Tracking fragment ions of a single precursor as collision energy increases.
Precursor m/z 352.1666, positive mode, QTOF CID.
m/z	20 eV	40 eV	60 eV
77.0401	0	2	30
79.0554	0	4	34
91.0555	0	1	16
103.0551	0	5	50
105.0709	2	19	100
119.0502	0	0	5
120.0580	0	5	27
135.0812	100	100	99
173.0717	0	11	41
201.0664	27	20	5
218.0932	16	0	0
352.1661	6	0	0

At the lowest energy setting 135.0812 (C9H11O+) is the base peak; at the highest, 105.0709 (C8H9+) is.
By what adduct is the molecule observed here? [M+H]+. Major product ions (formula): 218.0932 C11H12N3O2+, 201.0664 C11H9N2O2+, 173.0717 C10H9N2O+, 135.0812 C9H11O+, 105.0709 C8H9+, 103.0551 C8H7+, 91.0555 C7H7+, 79.0554 C6H7+. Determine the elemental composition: C20H21N3O3. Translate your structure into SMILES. COc1ccc(C(C)NC(=O)CCc2nc3ccccc3c(=O)[nH]2)cc1.
